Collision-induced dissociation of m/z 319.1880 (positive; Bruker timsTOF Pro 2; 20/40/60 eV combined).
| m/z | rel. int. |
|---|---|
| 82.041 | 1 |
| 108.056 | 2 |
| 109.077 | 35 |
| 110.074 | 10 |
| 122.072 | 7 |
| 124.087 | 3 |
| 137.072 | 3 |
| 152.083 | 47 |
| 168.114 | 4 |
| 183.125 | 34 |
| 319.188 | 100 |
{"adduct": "[M+H]+", "neutral_mass": "318.1804", "precursor_ion": "C15H23N6O2+", "fragments": "183.125 C8H15N4O+, 168.114 C8H14N3O+, 152.083 C7H10N3O+, 122.072 C6H8N3+, 109.077 C6H9N2+", "formula": "C15H22N6O2", "rdbe": "8", "groups": "amide; pyrazole", "smiles": "Cc1c(CC(=O)N(C)CC2OCCC2c2ncn[nH]2)cnn1C"}
